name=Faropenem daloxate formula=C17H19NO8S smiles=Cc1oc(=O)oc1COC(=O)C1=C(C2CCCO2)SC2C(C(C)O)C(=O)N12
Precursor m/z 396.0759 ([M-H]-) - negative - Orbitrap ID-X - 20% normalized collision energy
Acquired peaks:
+++ 30-100%: 266.048	352.048	196.043	141.025
++ 5-30%: 240.032	222.058	152.017	326.033	222.022	240.068	196.079	224.092
